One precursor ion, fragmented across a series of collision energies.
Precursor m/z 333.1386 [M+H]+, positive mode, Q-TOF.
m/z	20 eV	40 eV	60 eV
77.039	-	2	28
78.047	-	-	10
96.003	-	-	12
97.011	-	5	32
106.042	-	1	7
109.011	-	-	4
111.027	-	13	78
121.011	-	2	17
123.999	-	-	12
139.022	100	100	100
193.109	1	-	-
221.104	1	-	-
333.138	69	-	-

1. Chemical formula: C16H20N4O2S
2. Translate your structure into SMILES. c1cnc(N2CCN(C(=O)c3sccc3CC)CC2)nc1OC
3. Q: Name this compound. 2-[4-(3-ethylthiophene-2-carbonyl)piperazin-1-yl]-4-methoxypyrimidine
